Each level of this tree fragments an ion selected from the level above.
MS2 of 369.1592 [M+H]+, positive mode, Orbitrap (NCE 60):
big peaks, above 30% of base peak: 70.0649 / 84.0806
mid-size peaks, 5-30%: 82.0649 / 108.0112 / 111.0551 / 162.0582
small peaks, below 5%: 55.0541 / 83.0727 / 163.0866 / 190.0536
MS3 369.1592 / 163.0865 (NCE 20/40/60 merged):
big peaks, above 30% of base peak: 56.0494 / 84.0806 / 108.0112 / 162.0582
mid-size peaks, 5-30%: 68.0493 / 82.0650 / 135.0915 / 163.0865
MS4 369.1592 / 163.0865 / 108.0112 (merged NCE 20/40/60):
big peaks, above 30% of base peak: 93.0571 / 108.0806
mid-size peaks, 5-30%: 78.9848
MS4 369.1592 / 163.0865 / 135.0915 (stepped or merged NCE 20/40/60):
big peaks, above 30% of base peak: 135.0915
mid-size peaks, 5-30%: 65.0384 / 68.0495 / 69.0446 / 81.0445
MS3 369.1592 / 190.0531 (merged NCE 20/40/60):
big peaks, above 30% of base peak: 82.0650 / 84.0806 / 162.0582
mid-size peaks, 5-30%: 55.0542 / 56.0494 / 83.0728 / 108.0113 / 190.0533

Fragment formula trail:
C16H25N4O4S+, minus C7H14N2O3S gives C9H11N2O+, minus CO gives C8H11N2+
C16H25N4O4S+, minus C9H13N3O gives C7H12NO3S+
{"formula": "C16H24N4O4S", "smiles": "Cc1ccc(OC2CCN(C(=O)C3CCN(S(C)(=O)=O)CC3)C2)nn1"}
